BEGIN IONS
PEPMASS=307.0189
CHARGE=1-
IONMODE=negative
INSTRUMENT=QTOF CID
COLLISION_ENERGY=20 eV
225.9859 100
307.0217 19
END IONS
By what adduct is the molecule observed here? [M-H]-
Determine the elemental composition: C12H13BrN4O
Structure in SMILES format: CCc1ccc(Br)cc1C(=O)NCc1c[nH]nn1
